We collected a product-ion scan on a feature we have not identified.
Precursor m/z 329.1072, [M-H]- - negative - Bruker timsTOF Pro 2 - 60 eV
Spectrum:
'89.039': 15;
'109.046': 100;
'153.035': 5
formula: C16H15FN4O3
name: 2-{5-methyl-7-oxo-4H,7H-[1,2,4]triazolo[1,5-a]pyrimidin-6-yl}ethyl 4-fluoro-2-methylbenzoate
smiles: O=c1c(CCOC(=O)c2ccc(F)cc2C)c(C)[nH]c2ncnn12
